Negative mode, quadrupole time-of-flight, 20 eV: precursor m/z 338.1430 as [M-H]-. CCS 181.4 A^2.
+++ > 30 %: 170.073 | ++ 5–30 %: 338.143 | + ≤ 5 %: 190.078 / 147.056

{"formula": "C18H18FN5O", "smiles": "CC(NC(=O)Nc1ccnn1Cc1ccccc1F)c1ccncc1", "name": "3-{1-[(2-fluorophenyl)methyl]-1H-pyrazol-5-yl}-1-[1-(pyridin-4-yl)ethyl]urea"}
